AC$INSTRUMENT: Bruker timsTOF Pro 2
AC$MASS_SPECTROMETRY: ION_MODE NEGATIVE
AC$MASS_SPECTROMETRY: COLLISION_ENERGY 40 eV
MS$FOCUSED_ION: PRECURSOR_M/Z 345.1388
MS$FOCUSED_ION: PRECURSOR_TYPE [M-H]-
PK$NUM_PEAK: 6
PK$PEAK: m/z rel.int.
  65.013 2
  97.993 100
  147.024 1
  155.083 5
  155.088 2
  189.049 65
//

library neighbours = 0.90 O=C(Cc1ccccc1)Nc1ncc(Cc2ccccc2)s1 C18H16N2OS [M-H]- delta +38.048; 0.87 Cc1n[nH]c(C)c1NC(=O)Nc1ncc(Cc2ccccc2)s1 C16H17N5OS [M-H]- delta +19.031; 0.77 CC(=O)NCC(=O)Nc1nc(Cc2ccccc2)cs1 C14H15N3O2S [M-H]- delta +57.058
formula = C17H22N4O2S
fragments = 189.049 C10H9N2S-, 155.083 C7H11N2O2-, 97.993 C3H2N2S-
smiles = CNC(=O)C(C)(C)CNC(=O)Nc1nc(Cc2ccccc2)cs1
